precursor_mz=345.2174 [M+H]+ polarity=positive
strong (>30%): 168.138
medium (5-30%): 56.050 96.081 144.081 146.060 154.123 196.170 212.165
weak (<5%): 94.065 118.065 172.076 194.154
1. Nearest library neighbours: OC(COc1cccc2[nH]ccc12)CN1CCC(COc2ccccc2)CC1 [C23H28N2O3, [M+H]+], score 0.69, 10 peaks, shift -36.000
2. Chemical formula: C20H28N2O3
3. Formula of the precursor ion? C20H29N2O3+
4. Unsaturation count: 8
5. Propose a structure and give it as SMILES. OC(COc1ccc2cc[nH]c2c1)CN1CCC2(CCOCC2)CC1
6. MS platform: Orbitrap ID-X
7. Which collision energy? NCE 60
